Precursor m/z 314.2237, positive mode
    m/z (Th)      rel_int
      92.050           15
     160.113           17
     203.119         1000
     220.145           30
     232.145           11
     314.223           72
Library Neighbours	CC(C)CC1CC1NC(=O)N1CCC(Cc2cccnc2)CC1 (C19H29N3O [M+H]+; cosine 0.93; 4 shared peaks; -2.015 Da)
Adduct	[M+H]+
Neutral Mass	313.2154
Formula	C19H27N3O
Fragments	220.145 C12H18N3O+; 203.119 C12H15N2O+
Groups	urea; pyridine; piperidine
Name	rac-N-[(1R,2S)-2-cyclobutylcyclopropyl]-4-[(pyridin-3-yl)methyl]piperidine-1-carboxamide
Smiles	O=C(NC1CC1C1CCC1)N1CCC(Cc2cccnc2)CC1
Instrument	Bruker timsTOF Pro 2
Collision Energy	20 eV
